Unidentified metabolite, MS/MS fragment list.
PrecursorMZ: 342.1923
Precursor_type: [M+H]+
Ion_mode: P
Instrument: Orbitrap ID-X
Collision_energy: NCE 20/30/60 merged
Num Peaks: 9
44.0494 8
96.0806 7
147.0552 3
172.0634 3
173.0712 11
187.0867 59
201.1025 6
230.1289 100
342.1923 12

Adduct [M+H]+ -> M = 342.1923 - 1.0073 = 341.1850 Da
Taking C18H23N5O2 from the 15 candidates at 5 ppm (-0.4 ppm error, RDBE 10).
Assign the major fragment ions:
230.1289 C13H16N3O+, loss of C5H8N2O
201.1025 C12H13N2O+, loss of C6H11N3O
187.0867 C11H11N2O+, loss of C7H13N3O
173.0712 C10H9N2O+, loss of C8H15N3O
96.0806 C6H10N+, loss of C12H14N4O2
44.0494 C2H6N+, loss of C16H18N4O2
Match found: C18H23N5O2 / c1(C(C)C)noc(CN2CCC(n3c(=O)[nH]c4ccccc43)CC2)n1
